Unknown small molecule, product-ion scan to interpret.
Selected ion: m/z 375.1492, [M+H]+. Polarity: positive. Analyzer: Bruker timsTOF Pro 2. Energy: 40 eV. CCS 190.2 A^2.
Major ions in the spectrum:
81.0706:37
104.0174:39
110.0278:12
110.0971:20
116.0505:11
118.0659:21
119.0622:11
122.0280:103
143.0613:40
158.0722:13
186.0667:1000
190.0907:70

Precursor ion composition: C18H23N4O3S+. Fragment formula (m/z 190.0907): C8H16NO2S+. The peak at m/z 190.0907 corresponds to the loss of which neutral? C10H7N3O. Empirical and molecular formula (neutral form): C18H22N4O3S. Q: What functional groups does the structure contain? urea, benzene ring, pyrazole. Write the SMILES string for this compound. O=C(Nc1ccn(-c2ccccc2)n1)N1CCC2(CCC2)S(=O)(=O)CC1.
